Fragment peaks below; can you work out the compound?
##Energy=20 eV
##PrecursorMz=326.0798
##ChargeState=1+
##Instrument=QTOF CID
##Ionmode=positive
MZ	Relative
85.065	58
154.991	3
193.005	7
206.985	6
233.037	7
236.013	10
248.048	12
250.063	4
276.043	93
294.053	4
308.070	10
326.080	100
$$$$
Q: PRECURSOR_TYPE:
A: [M+H]+
Q: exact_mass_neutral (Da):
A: 325.0717
Q: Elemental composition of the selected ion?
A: C15H17ClNO5+
Q: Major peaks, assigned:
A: 276.043 C14H11ClNO3+, 248.048 C13H11ClNO2+, 85.065 C5H9O+
Q: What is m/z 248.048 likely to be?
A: C13H11ClNO2+
Q: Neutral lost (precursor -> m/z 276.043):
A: CH6O2
Q: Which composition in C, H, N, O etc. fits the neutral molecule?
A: C15H16ClNO5
Q: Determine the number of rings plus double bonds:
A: 8
Q: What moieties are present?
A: amide, alcohol, methoxy, benzene ring, aryl chloride
Q: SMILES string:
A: COCC(C)(O)CNC(=O)c1cc(=O)c2cc(Cl)ccc2o1
